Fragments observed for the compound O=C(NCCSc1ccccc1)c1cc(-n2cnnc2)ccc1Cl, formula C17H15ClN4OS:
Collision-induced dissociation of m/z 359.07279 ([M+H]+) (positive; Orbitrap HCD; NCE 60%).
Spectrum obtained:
peak 215.09235 / 7
peak 207.05530 / 3
peak 206.04748 / 23
peak 206.01134 / 11
peak 193.03967 / 100
peak 179.02406 / 17
peak 179.00053 / 3
peak 178.01633 / 4
peak 137.04152 / 3
peak 135.02583 / 7
peak 124.00698 / 6
peak 109.01022 / 10
